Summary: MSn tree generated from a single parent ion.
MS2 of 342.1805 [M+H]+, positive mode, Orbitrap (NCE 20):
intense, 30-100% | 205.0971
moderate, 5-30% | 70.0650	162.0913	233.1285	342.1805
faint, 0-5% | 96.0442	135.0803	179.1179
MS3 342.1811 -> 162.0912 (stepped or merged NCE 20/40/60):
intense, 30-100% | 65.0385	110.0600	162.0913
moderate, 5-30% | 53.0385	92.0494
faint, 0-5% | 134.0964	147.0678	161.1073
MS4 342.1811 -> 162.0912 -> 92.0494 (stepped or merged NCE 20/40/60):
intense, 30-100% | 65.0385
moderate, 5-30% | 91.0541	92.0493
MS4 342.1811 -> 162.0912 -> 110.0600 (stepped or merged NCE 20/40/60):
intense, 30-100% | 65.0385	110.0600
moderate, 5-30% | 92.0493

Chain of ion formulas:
C19H24N3O3+ -(C9H12N2O2)-> C10H12NO+ -(C4H6O)-> C6H6N+
C19H24N3O3+ -(C9H12N2O2)-> C10H12NO+ -(C4H4)-> C6H8NO+
What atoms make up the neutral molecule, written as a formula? C19H23N3O3
Which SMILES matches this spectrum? CCOc1ccccc1NC(=O)N1CCC(Oc2ccc(C)cn2)C1
